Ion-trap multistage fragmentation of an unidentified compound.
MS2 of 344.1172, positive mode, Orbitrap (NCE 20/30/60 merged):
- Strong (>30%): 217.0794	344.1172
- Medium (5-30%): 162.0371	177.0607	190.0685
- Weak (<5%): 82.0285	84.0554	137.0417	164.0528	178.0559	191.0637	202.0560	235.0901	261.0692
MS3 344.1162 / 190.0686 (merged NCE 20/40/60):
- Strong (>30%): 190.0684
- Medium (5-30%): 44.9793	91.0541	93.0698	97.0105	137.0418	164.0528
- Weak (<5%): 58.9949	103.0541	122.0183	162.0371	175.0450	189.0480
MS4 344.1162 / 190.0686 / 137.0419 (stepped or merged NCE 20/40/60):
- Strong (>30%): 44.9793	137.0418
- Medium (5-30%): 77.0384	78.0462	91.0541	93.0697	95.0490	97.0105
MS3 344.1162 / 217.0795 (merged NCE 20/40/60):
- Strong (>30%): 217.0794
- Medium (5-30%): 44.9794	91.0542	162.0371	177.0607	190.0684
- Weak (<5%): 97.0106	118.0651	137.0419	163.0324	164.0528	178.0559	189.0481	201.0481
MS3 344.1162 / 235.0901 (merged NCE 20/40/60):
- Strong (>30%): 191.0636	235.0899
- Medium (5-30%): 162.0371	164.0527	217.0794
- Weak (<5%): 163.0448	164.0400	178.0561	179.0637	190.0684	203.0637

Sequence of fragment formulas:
C16H18N5O2S+, minus C5H6N4O2 gives C11H12NS+, minus C3H3N gives C8H9S+
C16H18N5O2S+, minus C4H5N3O2 gives C12H13N2S+
C16H18N5O2S+, minus C4H3N3O gives C12H15N2OS+
ADDUCT: [M+H]+
FORMULA: C16H17N5O2S
SMILES: Cc1ccc(C)c2sc(N3CC(OC(=O)c4cn(C)nn4)C3)nc12
